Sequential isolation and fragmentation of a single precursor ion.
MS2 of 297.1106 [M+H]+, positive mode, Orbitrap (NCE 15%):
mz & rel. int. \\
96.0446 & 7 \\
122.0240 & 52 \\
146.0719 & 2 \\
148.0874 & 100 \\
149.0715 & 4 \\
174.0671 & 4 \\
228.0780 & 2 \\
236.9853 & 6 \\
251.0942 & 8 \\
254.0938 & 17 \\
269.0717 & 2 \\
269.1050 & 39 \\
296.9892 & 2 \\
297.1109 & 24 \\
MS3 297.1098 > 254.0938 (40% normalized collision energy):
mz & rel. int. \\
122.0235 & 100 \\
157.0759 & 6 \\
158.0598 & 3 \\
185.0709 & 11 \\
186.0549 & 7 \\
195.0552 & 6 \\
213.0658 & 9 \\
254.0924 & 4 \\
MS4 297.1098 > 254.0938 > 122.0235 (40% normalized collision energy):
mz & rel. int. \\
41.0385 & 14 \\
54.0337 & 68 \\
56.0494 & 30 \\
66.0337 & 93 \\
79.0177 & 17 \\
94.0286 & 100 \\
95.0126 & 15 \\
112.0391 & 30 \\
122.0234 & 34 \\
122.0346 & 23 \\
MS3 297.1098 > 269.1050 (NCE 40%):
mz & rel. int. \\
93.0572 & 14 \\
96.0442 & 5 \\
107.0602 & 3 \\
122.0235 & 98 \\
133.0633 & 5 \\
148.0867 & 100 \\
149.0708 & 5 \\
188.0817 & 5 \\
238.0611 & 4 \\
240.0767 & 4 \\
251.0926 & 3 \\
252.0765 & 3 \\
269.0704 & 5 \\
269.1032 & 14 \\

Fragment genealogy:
C14H13N6O2+ -(HN3)-> C14H12N3O2+ -(C8H8N2)-> C6H4NO2+
C14H13N6O2+ -(N2)-> C14H13N4O2+
- Which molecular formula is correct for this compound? C14H12N6O2
- 2D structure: Cc1nnnn1-c1cccc(NC(=O)c2ccc(=O)[nH]c2)c1
